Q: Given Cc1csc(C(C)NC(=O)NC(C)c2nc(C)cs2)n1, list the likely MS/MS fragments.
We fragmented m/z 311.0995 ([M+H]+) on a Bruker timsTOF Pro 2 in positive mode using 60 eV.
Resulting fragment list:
strong (>30%): 126.0378 [C6H8NS+]
medium (5-30%): 73.0108 100.0221 [C4H6NS+] 128.0333
Collision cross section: 169.3
